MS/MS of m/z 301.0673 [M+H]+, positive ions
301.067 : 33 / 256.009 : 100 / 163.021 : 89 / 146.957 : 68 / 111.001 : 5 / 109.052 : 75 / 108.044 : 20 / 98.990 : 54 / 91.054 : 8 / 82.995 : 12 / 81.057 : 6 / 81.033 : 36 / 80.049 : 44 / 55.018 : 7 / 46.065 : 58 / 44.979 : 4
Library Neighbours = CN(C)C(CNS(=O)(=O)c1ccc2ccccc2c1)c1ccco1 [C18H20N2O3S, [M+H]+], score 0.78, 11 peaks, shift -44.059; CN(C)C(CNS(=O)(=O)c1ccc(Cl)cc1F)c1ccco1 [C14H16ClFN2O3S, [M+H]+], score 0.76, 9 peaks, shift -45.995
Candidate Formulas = C12H16N2O3S2 (-0.7 ppm), C14H15Cl2FN2 (+1.3 ppm), C14H11F3O4 (-3.1 ppm), C11H11F2N4O2P (+4.2 ppm); 29 CHNOPSFCl formulas within 5 ppm
Formula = C12H16N2O3S2
Neutral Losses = C2H7N (dimethylamine or ethylamine) to 256.009
Groups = tertiary amine; sulfonamide; furan; thiophene
Smiles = c1csc(S(=O)(=O)NCC(c2ccco2)N(C)C)c1
Instrument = Orbitrap ID-X
Collision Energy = stepped or merged NCE 15/20/60
